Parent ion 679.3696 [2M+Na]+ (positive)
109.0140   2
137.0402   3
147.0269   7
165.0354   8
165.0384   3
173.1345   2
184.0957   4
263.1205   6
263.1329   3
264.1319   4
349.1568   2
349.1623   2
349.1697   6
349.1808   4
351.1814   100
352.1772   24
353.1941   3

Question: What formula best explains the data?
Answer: C18H24N4O2
Question: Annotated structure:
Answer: CCNC(=O)C1(NC(=O)CNc2ccc(C#N)cc2)CCCCC1
Question: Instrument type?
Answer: Bruker timsTOF Pro 2
Question: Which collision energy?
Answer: 60 eV
Question: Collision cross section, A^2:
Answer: 264.0
